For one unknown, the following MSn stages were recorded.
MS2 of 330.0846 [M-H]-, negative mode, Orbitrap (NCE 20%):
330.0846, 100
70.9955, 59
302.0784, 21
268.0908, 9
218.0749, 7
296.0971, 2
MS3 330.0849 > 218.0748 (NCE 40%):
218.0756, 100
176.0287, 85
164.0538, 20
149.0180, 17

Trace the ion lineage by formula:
C15H16N5S2- -(C4H4N2S)-> C11H12N3S-
So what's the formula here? C15H17N5S2
Candidate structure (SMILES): Cc1nnsc1CNc1ncnc2sc3c(c12)CCC(C)C3
